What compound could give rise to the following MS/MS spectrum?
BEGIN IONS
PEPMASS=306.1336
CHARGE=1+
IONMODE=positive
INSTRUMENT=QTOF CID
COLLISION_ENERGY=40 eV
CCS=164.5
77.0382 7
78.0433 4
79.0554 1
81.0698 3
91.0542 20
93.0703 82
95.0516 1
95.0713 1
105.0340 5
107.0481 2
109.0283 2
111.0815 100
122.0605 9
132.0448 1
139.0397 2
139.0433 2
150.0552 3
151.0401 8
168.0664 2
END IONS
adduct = [M+H]+
formula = C16H19NO5
smiles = C(=O)(O)C1c2ccoc2CCN1C(=O)C1OCC2CCCC21
